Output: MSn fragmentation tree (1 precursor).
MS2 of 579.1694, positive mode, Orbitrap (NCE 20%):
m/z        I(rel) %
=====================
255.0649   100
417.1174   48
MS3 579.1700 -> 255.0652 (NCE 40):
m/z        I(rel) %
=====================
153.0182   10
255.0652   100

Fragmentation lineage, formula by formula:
C27H31O14+ -(C12H20O10)-> C15H11O4+
Q: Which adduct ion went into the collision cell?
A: [M+H]+
Q: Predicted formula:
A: C27H30O14
Q: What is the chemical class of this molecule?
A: Phenylpropanoids and polyketides > Flavonoids
Q: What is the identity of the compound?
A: Chrysin 7-O-beta-gentiobioside
Q: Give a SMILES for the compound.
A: O=c1cc(-c2ccccc2)oc2cc(OC3OC(COC4OC(CO)C(O)C(O)C4O)C(O)C(O)C3O)cc(O)c12
